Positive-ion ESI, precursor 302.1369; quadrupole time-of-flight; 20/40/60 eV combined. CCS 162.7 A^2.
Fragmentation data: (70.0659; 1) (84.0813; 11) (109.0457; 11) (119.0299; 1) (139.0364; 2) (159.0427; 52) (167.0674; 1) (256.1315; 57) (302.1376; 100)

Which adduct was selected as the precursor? [M+H]+. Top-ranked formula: C15H18F3NO2. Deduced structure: O=C(O)C1CCCN1CCCc1ccc(C(F)(F)F)cc1.
